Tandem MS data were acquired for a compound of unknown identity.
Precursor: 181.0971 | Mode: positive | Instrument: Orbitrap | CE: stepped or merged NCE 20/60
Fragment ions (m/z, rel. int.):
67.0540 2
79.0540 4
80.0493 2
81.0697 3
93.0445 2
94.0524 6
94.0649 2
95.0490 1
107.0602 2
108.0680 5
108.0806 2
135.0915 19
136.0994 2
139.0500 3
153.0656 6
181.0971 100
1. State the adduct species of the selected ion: [M+H]+
2. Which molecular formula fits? C9H12N2O2
3. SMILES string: O=C([O-])C[n+]1c[nH]c2c1CCCC2
